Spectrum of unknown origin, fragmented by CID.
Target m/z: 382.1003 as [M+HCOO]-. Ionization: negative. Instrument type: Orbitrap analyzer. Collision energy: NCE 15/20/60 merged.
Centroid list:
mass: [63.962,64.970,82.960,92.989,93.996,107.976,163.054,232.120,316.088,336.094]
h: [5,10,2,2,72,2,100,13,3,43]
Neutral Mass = 337.1020
Precursor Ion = C12H18F2N5O5S-
Fragments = 336.094 C11H16F2N5O3S-; 163.054 C5H11N2O2S-; 93.996 CH4NO2S-
Neutral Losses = CH2O2 (formic acid from the adduct) to 336.094
Formula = C11H17F2N5O3S
Rdbe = 5
Groups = sulfonamide, urea, pyrrolidine, pyrazole
Smiles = CNS(=O)(=O)C1CCN(C(=O)Nc2cnn(C)c2C(F)F)C1
